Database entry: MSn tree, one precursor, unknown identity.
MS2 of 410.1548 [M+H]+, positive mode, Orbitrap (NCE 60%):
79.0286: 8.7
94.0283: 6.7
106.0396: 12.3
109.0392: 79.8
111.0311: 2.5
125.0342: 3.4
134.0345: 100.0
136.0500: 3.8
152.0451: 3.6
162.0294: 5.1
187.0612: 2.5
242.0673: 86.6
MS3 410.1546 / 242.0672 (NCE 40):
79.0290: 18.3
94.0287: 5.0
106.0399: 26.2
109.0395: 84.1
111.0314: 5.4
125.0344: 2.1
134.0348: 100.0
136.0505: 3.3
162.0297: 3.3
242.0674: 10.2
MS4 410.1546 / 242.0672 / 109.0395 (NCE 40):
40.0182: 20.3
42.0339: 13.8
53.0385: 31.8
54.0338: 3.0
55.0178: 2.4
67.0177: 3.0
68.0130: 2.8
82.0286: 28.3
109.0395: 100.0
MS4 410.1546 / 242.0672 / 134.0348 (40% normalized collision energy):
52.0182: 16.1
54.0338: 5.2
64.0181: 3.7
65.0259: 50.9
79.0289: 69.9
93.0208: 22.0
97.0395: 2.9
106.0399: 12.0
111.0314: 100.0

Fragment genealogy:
C17H19F3N7O2+, minus C6H11F3N2 gives C11H8N5O2+, minus C6H3N3O gives C5H5N2O+
C17H19F3N7O2+, minus C6H11F3N2 gives C11H8N5O2+, minus C5H4N2O gives C6H4N3O+
- Composition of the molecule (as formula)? C17H18F3N7O2
- Give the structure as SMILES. Cc1c(C(=O)N2CCN(CC(F)(F)F)CC2)cnn1-c1nn2cccc2c(=O)[nH]1
